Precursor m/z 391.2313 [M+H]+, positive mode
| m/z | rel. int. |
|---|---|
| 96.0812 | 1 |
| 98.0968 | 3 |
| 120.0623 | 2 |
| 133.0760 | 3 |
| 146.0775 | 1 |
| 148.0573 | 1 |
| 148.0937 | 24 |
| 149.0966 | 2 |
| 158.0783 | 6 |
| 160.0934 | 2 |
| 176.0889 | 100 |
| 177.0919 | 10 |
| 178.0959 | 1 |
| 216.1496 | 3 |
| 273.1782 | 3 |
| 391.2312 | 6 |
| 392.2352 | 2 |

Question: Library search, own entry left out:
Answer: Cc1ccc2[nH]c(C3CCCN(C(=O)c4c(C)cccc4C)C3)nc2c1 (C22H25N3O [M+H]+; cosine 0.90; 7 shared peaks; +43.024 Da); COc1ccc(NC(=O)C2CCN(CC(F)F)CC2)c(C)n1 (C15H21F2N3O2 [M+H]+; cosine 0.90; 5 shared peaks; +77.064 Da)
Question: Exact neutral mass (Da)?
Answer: 390.2231
Question: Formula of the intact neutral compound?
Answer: C21H28F2N4O
Question: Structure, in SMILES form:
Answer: O=C(C1CCN(CC(F)F)CC1)N1CCCC(Cn2cnc3ccccc32)C1
Question: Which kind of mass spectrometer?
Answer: Bruker timsTOF Pro 2
Question: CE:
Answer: 40 eV
Question: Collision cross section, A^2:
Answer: 196.1
